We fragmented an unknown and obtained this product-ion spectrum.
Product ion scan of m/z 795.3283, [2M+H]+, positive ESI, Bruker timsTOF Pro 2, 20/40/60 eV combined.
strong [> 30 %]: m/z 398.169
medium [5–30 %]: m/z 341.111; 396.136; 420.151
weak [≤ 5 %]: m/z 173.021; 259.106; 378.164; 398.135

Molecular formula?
C19H22F3N3O3
Structure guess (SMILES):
CCN1CC(C(=O)N2CCN(C(=O)c3cccc(C(F)(F)F)c3)CC2)CC1=O
